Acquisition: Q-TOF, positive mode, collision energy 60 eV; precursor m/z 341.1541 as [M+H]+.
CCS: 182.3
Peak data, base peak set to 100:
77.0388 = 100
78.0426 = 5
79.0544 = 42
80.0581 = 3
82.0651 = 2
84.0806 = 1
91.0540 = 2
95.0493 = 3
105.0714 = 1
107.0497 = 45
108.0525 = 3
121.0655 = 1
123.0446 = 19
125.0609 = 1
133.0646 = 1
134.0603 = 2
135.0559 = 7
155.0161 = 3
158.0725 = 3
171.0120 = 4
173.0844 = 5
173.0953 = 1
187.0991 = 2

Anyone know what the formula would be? C16H24N2O4S. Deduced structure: Cc1cc(S(=O)(=O)N2CC(C)C(C(N)=O)C2)ccc1OC(C)C.
